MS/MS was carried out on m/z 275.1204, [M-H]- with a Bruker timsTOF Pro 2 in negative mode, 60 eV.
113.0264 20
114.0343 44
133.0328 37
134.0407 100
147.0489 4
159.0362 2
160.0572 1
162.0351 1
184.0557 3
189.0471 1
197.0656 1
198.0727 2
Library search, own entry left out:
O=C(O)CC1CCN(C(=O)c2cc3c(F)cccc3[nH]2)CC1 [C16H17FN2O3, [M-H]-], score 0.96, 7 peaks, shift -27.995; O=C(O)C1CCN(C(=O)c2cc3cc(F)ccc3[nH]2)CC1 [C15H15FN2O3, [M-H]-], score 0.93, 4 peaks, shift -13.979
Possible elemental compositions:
C15H17FN2O2 (+1.0 ppm), C8H17FN8S (-1.5 ppm), C17H21ClO (-1.5 ppm), C13H22FO3P (-5.0 ppm); 19 CHNOPSFCl formulas within 10 ppm
So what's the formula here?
C15H17FN2O2
Product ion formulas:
134.0407 C8H5FN-; 133.0328 C8H4FN-; 114.0343 C8H4N-
Which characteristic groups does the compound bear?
amide; alcohol; benzene ring; indole; aryl fluoride
Compound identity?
4-fluoro-N-[(1R,2R)-2-hydroxycyclopentyl]-N-methyl-1H-indole-2-carboxamide
Report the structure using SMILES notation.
CN(C(=O)c1cc2c(F)cccc2[nH]1)C1CCCC1O
